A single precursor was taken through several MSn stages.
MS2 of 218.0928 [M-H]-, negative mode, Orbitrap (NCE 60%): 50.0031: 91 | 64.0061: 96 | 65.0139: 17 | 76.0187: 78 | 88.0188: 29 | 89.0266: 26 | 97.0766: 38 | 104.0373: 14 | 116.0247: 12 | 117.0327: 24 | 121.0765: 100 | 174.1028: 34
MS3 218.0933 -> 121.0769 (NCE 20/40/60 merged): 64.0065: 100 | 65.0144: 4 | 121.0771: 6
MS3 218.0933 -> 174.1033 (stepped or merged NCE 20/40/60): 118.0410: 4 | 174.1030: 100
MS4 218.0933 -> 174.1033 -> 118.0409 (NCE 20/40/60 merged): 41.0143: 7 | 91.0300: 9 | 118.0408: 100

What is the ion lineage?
C11H12N3O2- -(CO2)-> C10H12N3- -(C4H8)-> C6H4N3-
FORMULA	C11H13N3O2
SMILES	CC(C)Cn1ncc2cc(C(=O)O)cnc21
